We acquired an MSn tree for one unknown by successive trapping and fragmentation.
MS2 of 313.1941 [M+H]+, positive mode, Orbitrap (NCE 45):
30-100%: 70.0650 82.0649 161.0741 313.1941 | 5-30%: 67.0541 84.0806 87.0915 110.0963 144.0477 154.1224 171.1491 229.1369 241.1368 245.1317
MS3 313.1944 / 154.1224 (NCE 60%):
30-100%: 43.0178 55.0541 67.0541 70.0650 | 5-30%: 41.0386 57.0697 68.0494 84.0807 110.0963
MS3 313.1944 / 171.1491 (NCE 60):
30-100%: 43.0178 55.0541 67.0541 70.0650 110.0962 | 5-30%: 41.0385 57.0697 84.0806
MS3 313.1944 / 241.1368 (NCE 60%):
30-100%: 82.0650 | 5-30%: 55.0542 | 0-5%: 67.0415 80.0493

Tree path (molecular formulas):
C16H29N2O2S+, minus C7H13NOS gives C9H16NO+
C16H29N2O2S+, minus C7H10OS gives C9H19N2O+
C16H29N2O2S+, minus C4H8O gives C12H21N2OS+
{"formula": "C16H28N2O2S", "smiles": "O=C(CSC1CCCC1)NC1CCN(C2CCOCC2)C1"}
